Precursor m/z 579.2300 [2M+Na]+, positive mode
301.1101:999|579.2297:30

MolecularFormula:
C13H18N4OS
Instrument:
Bruker timsTOF Pro 2
Energy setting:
20 eV
CCS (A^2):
230.0
